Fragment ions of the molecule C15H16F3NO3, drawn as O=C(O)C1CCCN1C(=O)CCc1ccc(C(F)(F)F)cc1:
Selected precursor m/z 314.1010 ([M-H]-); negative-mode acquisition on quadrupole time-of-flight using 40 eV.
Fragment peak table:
m=114.056 i=100 C5H8NO2-
m=145.027 i=3 C7H4F3-
m=151.037 i=4 C9H5F2-
m=161.041 i=2 C10H6FO-
m=171.043 i=6 C9H6F3-
m=199.038 i=3 C10H6F3O-
m=250.105 i=6 C14H14F2NO-
CCS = 170.9
